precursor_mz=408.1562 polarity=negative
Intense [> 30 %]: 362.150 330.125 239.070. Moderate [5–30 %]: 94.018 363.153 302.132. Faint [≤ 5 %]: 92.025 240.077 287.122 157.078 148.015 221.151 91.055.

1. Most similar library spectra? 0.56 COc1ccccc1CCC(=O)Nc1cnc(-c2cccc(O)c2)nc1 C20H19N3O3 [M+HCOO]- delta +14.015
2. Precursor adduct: [M+HCOO]-
3. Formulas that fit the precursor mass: C19H23F2N3S (-0.2 ppm), C21H21N3O3 (-0.8 ppm), C11H27F2N5O2S2 (+1.6 ppm), C17H25N5S2 (+7.9 ppm), C9H27ClN7O4P (+8.1 ppm); 66 CHNOPSFCl formulas within 10 ppm
4. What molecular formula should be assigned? C21H21N3O3
5. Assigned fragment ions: 362.150 C21H20N3O3-; 330.125 C20H16N3O2-; 302.132 C19H16N3O-; 94.018 C4H2N2O-; 92.025 C4H2N3-
6. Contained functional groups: ester, amide, methoxy, benzene ring, pyrazole
7. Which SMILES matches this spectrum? COC(=O)C(Cc1ccccc1)NC(=O)c1cnn(Cc2ccccc2)c1
8. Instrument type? Bruker timsTOF Pro 2
9. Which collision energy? stepped 20/40/60 eV
10. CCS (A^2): 200.4
